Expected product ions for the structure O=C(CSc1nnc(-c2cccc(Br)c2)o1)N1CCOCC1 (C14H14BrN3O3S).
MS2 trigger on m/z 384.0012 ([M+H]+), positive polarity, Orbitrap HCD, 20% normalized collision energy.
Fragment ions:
[79.0211, 2.0] / [88.0756, 14.5]
[114.0549, 5.8] / [128.0706, 3.3]
[160.0428, 14.0] / [180.9649, 4.3]
[182.9449, 3.8] / [224.9659, 2.4]
[236.9659, 100.0] / [296.9331, 44.4]
[384.0016, 17.6]
